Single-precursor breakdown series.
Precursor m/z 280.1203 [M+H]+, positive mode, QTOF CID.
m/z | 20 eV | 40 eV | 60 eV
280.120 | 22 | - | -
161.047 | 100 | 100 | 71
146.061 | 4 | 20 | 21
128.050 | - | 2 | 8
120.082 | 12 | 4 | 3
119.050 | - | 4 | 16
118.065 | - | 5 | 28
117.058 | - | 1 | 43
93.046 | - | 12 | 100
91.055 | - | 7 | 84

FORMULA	C15H13N5O
SMILES	O=C(Nc1nnc2ccccn12)N1Cc2ccccc2C1
NAME	N-{[1,2,4]triazolo[4,3-a]pyridin-3-yl}-2,3-dihydro-1H-isoindole-2-carboxamide
